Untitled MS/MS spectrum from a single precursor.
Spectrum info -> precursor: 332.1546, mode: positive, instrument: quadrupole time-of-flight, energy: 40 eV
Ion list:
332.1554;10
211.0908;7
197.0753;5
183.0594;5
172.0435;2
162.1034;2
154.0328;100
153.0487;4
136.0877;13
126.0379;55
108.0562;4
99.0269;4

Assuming [M+H]+, subtracting the adduct gives 332.1546 - 1.0073 = 331.1473 Da for the neutral.
formula_candidates=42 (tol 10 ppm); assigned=C16H21N5OS; error=+1.9 ppm; rdbe=9
Annotated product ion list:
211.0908 C10H15N2OS+, loss of C6H7N3
197.0753 C9H13N2OS+, loss of C7H9N3
183.0594 C8H11N2OS+, loss of C8H11N3
154.0328 C7H8NOS+, loss of C9H14N4
153.0487 C7H9N2S+, loss of C9H13N3O
136.0877 C7H10N3+, loss of C9H12N2OS
126.0379 C6H8NS+, loss of C10H14N4O
108.0562 C5H6N3+, loss of C11H16N2OS
Our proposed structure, CC(C)c1scnc1C(=O)N1CCCN(c2cccnn2)CC1, matches the formula C16H21N5OS.
